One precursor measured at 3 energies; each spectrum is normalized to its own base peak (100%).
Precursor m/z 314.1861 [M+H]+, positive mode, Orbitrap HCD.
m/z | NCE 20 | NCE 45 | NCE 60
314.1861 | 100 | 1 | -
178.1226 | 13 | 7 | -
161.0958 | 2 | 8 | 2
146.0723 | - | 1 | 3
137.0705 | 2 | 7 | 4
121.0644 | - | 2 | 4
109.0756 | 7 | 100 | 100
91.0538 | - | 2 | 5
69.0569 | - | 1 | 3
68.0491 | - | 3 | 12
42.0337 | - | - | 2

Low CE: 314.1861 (C18H24N3O2+) most intense. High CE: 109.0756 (C6H9N2+) most intense.
Q: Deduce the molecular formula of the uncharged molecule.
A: C18H23N3O2
Q: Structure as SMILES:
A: COc1ccc(C2CCN(C(=O)Cc3c(C)n[nH]c3C)C2)cc1
